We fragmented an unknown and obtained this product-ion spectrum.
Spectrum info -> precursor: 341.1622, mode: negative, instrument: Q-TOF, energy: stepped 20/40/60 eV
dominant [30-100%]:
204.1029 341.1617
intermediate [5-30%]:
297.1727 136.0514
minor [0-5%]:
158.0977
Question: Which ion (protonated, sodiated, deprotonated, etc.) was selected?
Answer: [M-H]-
Question: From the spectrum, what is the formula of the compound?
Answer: C18H22N4O3
Question: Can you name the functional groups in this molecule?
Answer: carboxylic acid, urea, benzene ring, piperidine, pyrazole
Question: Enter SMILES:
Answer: Cn1cc(CNC(=O)N2CCC(c3ccccc3C(=O)O)CC2)cn1
